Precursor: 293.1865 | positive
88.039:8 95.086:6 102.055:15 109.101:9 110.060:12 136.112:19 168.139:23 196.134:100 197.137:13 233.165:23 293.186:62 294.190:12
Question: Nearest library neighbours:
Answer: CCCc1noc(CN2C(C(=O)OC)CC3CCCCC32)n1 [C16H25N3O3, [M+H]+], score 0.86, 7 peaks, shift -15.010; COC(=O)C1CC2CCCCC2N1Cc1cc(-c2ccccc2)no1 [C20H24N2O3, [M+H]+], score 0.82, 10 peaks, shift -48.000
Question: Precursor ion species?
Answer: [M+H]+
Question: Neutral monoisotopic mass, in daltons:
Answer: 292.1787
Question: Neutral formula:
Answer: C16H24N2O3
Question: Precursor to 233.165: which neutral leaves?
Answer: C2H4O2
Question: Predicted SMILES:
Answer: CCc1cnc(CN2C(C(=O)OC)CC3CCCCC32)o1
Question: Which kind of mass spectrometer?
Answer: Bruker timsTOF Pro 2
Question: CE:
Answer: stepped 20/40/60 eV
Question: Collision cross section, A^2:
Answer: 167.6
